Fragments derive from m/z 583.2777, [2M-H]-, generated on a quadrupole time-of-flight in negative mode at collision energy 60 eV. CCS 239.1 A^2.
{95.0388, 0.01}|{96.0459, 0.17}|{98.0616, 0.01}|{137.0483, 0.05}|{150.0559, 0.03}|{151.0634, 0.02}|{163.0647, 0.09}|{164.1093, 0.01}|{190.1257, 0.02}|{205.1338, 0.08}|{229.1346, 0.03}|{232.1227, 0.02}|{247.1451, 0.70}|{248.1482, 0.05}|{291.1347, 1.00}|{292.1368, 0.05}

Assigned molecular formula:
C15H20N2O4
What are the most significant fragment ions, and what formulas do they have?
291.1347 C15H19N2O4-, 247.1451 C14H19N2O2-, 229.1346 C14H17N2O-, 205.1338 C12H17N2O-, 96.0459 C5H6NO-
Moieties:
carboxylic acid; amide; piperidine
Which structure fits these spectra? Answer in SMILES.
Cc1noc(C)c1C(=O)N1CCC(C(=O)O)C2CCCC21
